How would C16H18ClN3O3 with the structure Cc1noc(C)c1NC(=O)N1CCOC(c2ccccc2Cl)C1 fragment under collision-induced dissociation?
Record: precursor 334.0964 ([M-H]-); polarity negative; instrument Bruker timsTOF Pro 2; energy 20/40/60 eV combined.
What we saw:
84.046:0.250 "C4H6NO-";98.025:0.513 "C4H4NO2-";138.043:1.000;141.011:0.567 "C7H6ClO-";153.011:0.702 "C8H6ClO-";196.053:0.845 "C10H11ClNO-";293.070:0.319 "C14H14ClN2O3-";334.097:0.646 "C16H17ClN3O3-"
